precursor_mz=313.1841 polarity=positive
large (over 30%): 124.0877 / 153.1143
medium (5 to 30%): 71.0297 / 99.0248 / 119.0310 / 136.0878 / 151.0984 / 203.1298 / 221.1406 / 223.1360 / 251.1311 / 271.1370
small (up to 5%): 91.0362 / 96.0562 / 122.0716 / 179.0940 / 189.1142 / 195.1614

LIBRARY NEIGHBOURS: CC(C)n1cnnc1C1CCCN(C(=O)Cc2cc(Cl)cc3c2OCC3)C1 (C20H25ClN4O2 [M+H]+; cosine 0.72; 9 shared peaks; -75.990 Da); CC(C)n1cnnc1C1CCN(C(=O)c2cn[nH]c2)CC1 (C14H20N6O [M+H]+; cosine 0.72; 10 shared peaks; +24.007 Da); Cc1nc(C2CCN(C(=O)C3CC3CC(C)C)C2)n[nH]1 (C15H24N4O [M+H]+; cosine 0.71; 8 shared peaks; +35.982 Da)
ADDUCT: [M+H]+
CANDIDATE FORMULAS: C14H29FO4S (-0.8 ppm), C15H22F2N4O (+2.1 ppm), C18H21FN4 (+5.8 ppm), C9H25ClN8O2 (-6.7 ppm); 23 CHNOPSFCl formulas within 10 ppm
FORMULA: C15H22F2N4O
FRAGMENTS: 271.1370 C12H17F2N4O+, 119.0310 C5H5F2O+, 99.0248 C5H4FO+
SMILES: CC(C)n1cnnc1C1CCCN(C(=O)C2C(C)C2(F)F)C1
NAME: 1-(2,2-difluoro-3-methylcyclopropanecarbonyl)-3-[4-(propan-2-yl)-4H-1,2,4-triazol-3-yl]piperidine
INSTRUMENT: Bruker timsTOF Pro 2
COLLISION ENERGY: 40 eV
CCS: 168.6
